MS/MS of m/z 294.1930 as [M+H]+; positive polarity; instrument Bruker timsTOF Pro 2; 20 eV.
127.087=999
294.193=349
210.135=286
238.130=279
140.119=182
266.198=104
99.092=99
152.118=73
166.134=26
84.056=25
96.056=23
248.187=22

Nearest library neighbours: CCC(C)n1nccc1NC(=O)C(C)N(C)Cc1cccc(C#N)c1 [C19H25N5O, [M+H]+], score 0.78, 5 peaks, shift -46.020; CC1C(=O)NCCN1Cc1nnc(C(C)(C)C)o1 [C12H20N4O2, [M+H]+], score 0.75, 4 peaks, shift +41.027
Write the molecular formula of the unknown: C14H23N5O2
Fragment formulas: 238.130 C10H16N5O2+; 210.135 C9H16N5O+; 127.087 C6H11N2O+
Substructures: amide, lactam, tertiary amine, piperazine, pyrazole
Any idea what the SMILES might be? CCC(C)n1nccc1NC(=O)C(C)N1CCNC(=O)C1
Molecule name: N-[1-(butan-2-yl)-1H-pyrazol-5-yl]-2-(3-oxopiperazin-1-yl)propanamide
